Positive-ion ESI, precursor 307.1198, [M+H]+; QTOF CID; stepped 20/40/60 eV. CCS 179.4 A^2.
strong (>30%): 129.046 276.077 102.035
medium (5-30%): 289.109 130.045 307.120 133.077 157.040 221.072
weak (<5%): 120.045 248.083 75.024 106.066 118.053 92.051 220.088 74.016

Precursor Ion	C17H15N4O2+
Formula	C17H14N4O2
Rdbe	13
Groups	amide, benzene ring
Smiles	CNC(=O)c1cccc(NC(=O)c2cnc3ccccc3n2)c1
